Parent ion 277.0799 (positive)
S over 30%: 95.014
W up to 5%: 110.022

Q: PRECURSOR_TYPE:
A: [M+H]+
Q: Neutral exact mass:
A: 276.0722
Q: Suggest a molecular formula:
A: C11H11F3N2O3
Q: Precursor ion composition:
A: C11H12F3N2O3+
Q: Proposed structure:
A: O=C(NC1CCN(CC(F)(F)F)C1=O)c1ccoc1
Q: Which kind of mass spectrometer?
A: Bruker timsTOF Pro 2
Q: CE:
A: 60 eV
Q: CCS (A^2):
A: 153.6
